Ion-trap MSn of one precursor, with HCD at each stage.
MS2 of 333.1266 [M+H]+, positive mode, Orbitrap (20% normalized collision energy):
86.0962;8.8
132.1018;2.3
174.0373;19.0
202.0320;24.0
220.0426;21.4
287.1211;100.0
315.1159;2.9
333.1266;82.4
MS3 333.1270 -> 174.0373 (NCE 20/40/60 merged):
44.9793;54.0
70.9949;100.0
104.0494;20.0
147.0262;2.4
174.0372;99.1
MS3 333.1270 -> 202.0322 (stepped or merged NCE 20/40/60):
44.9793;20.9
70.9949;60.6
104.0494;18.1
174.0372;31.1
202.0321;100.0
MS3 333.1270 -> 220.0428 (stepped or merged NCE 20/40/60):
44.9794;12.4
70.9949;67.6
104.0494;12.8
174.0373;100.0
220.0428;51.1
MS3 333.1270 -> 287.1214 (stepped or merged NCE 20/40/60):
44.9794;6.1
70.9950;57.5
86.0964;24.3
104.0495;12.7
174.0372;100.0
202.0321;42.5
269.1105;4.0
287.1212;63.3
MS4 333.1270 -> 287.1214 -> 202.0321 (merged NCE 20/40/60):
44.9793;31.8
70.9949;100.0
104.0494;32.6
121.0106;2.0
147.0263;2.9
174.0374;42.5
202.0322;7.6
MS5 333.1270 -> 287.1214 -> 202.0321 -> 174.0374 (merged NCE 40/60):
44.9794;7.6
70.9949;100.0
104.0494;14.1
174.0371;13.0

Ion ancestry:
C17H21N2O3S+ -(C7H13NO3)-> C10H8NS+
C17H21N2O3S+ -(C6H13NO2)-> C11H8NOS+
C17H21N2O3S+ -(C6H11NO)-> C11H10NO2S+
C17H21N2O3S+ -(CH2O2)-> C16H19N2OS+ -(C5H11N)-> C11H8NOS+ -(CO)-> C10H8NS+
Q: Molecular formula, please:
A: C17H20N2O3S
Q: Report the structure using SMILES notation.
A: CC(C)CC(NC(=O)Cc1csc(-c2ccccc2)n1)C(=O)O
